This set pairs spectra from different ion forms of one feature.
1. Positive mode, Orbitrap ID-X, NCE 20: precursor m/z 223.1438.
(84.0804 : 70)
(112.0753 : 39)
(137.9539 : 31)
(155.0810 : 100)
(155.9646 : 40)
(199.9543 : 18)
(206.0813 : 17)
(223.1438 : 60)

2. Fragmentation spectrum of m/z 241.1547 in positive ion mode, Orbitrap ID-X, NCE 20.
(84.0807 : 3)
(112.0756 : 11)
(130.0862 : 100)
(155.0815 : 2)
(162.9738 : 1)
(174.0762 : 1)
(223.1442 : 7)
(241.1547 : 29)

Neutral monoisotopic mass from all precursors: 240.1471 from 223.1438 as [M+H-H2O]+; 240.1474 from 241.1547 as [M+H]+.
Molecular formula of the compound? C12H20N2O3. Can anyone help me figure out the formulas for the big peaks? from the [M+H-H2O]+ precursor, 155.0810 C7H11N2O2+; 112.0753 C6H10NO+; 84.0804 C5H10N+. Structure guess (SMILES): C1C(C(=O)O)CCCN1C(=O)NC1CCCC1.
